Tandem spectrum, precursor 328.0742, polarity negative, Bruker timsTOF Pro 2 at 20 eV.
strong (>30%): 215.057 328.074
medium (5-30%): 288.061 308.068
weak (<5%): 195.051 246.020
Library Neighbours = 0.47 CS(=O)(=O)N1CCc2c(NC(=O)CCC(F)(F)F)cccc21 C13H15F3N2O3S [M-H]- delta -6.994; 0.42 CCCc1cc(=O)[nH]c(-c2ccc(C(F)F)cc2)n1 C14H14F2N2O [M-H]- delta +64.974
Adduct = [M-H]-
Neutral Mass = 329.0810
Candidate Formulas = C14H14F3N3OS (+1.5 ppm), C13H19ClF3NOS (-4.0 ppm), C10H13FN7O3P (+4.0 ppm), C16H15N3O3S (-5.9 ppm), C16H13ClFN5 (-8.7 ppm); 72 CHNOPSFCl formulas within 10 ppm
Formula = C14H14F3N3OS
Neutral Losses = FH (hydrogen fluoride) to 308.068
Groups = amide, thioether, benzene ring, imidazole, trifluoromethyl
Smiles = Cn1ccnc1SCc1cccc(C(=O)NCC(F)(F)F)c1
Name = 3-{[(1-methyl-1H-imidazol-2-yl)sulfanyl]methyl}-N-(2,2,2-trifluoroethyl)benzamide
